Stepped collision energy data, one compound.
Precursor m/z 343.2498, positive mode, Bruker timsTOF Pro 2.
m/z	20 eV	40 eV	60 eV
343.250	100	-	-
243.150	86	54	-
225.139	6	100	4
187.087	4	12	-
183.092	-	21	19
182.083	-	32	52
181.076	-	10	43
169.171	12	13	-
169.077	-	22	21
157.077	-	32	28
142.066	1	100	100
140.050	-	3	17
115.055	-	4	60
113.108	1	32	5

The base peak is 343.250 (C20H31N4O+) when the collision energy is low and 142.066 (C10H8N+) when it is high.
adduct: [M+H]+
fragments: 243.150 C15H19N2O+, 225.139 C15H17N2+, 187.087 C11H11N2O+, 183.092 C12H11N2+, 182.083 C12H10N2+, 181.076 C12H9N2+, 169.171 C10H21N2+, 169.077 C11H9N2+
formula: C20H30N4O
smiles: C1CN(C(CNc2nc3ccccc3cc2CO)C(C)C)CCN1C
name: (2-{[3-methyl-2-(4-methylpiperazin-1-yl)butyl]amino}quinolin-3-yl)methanol
